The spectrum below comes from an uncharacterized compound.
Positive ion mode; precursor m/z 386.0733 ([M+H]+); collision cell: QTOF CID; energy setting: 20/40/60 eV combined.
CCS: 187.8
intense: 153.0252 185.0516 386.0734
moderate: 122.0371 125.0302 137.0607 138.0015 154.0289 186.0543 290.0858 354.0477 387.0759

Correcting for [M+H]+, the parent compound comes out at 386.0733 - 1.0073 = 385.0660 Da.
formula_candidates=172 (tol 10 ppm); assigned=C16H19NO6S2; error=+1.7 ppm; rdbe=8
Key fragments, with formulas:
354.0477 C15H16NO5S2+, loss of methanol (CH4O)
185.0516 C8H11NO2S+, loss of C8H9O4S
153.0252 C7H7NOS+, loss of C9H13O5S
137.0607 C8H9O2+, loss of C8H11NO4S2
122.0371 C7H6O2+, loss of C9H14NO4S2
All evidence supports C16H19NO6S2 with the connectivity COC(=O)c1c(NS(=O)(=O)c2cc(OC)cc(OC)c2)sc(C)c1C.
